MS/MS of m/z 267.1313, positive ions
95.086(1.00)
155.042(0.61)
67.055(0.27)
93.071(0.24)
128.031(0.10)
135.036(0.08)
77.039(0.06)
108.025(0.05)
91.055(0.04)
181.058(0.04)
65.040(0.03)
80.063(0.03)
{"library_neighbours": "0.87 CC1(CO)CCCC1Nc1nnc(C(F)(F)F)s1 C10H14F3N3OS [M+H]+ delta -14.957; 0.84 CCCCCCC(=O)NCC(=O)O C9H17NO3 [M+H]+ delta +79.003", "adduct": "[M+H]+", "neutral_mass": "266.1231", "candidate_formulas": "C9H14N8O2 (+0.2 ppm), C14H16F2N2O (+3.6 ppm), C7H19N6O3P (-6.0 ppm), C11H23ClN2OS (+7.7 ppm), C9H16F6N2 (+8.5 ppm); 18 CHNOPSFCl formulas within 10 ppm", "formula": "C14H16F2N2O", "rdbe": "7", "smiles": "C1CCC(C)(CO)C1Nc1c(F)cc(C#N)cc1F", "instrument": "Bruker timsTOF Pro 2", "collision_energy": "40 eV", "ccs": "160.1"}
